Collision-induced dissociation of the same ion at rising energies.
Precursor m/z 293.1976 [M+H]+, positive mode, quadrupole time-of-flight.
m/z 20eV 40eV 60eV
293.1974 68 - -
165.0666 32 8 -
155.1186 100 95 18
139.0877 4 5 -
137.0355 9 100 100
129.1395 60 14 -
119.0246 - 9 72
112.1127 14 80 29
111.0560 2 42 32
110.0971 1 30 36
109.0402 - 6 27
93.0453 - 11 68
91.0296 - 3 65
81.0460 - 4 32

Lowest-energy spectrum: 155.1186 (C8H15N2O+) on top. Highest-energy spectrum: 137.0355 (C6H5N2O2+) on top.
Question: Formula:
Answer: C15H24N4O2
Question: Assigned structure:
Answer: CCOc1ncccc1NC(=O)NCC1CCCN(C)C1
